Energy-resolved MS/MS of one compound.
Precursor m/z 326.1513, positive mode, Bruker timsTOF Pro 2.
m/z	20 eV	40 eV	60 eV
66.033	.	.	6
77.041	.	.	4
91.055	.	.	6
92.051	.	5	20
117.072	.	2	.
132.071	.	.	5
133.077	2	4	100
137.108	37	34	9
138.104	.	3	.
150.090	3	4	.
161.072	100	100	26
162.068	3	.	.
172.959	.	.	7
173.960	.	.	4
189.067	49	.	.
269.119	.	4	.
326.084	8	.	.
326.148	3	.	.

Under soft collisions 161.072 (C9H9N2O+) leads; under hard collisions 133.077 (C8H9N2+) leads.
Which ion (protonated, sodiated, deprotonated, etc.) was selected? [M+H]+
Predicted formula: C18H19N3O3
SMILES: Cn1c(=O)n(CC(=O)Nc2ccc(CCO)cc2)c2ccccc21
